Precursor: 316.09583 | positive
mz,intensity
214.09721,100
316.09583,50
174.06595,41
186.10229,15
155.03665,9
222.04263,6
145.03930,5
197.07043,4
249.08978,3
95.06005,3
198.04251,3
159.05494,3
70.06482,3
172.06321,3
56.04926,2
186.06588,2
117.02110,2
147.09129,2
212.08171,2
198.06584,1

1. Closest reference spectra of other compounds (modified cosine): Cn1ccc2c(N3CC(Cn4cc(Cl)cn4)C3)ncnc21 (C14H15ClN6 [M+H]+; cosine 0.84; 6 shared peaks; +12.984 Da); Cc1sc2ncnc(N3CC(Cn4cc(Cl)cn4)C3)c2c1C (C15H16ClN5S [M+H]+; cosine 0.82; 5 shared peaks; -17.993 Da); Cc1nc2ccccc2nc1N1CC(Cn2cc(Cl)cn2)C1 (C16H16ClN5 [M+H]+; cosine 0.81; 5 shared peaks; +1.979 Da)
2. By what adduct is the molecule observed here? [M+H]+
3. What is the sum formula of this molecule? C15H14ClN5O
4. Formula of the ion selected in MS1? C15H15ClN5O+
5. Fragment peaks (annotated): 214.09721 C12H12N3O+, 197.07043 C12H9N2O+, 186.10229 C11H12N3+, 174.06595 C9H8N3O+, 155.03665 C7H8ClN2+, 145.03930 C8H5N2O+, 95.06005 C5H7N2+
6. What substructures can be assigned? pyridine, pyrazole, pyrimidine, aryl chloride
7. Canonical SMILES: O=c1cc(N2CC(Cn3cc(Cl)cn3)C2)nc2ccccn12
8. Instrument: Orbitrap ID-X
9. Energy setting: 30% (normalized)
